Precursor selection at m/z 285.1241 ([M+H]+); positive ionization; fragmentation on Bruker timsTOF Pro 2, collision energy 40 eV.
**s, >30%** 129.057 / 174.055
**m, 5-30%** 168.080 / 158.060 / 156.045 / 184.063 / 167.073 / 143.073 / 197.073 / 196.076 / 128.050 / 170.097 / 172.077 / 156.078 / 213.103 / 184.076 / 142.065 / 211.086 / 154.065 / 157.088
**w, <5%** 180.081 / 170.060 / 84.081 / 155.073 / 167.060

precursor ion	C16H17N2O3+
formula	C16H16N2O3
smiles	CC(C(=O)O)N(C(=O)c1cccc2ccncc12)C1CC1
